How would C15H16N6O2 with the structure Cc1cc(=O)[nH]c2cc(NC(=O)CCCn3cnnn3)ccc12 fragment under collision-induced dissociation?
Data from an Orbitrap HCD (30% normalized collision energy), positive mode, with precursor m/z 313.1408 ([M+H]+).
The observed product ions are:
n | peak_mz | abundance
:-: | :-: | :-:
1 | 56.049 | 2
2 | 83.060 | 3
3 | 111.055 | 3
4 | 173.071 | 43
5 | 175.087 | 28
6 | 201.066 | 20
7 | 215.118 | 2
8 | 243.113 | 100
9 | 313.141 | 5
